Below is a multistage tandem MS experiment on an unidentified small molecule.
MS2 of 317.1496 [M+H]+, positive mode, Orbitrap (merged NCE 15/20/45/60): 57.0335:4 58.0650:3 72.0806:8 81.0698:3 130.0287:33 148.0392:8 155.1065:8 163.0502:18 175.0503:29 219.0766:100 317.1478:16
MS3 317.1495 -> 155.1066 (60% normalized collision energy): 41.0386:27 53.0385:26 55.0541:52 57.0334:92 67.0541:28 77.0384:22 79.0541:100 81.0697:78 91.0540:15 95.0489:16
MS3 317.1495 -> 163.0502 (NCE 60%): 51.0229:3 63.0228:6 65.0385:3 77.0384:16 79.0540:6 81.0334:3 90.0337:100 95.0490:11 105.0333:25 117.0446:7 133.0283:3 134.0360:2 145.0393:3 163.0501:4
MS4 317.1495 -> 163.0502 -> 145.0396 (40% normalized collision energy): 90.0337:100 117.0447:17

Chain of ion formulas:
C17H21N2O4+ -(C8H6N2O2)-> C9H15O2+
C17H21N2O4+ -(C9H14O2)-> C8H7N2O2+ -(H2O)-> C8H5N2O+
Formula: C17H20N2O4
Smiles: O=c1[nH]n(CC2COC3(CCCCC3)O2)c(=O)c2ccccc12
